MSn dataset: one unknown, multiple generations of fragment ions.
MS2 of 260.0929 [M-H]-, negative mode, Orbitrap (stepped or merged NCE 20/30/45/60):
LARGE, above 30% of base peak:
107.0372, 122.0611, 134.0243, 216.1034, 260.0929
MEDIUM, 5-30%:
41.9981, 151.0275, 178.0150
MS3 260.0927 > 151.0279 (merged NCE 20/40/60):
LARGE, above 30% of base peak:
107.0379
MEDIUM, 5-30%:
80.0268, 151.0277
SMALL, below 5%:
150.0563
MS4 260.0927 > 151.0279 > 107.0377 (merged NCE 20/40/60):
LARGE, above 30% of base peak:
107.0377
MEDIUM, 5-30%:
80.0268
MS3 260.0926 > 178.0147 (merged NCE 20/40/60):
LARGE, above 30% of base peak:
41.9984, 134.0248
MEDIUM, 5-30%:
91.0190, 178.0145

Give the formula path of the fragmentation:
C14H14NO4- -(C7H9O)-> C7H5NO3- -(CO2)-> C6H5NO-
C14H14NO4- -(C6H10)-> C8H4NO4-
FORMULA	C14H15NO4
SMILES	COc1cc(NC(=O)C2CC=CC2)ccc1C(=O)O
NAME	4-(cyclopent-3-ene-1-amido)-2-methoxybenzoic acid
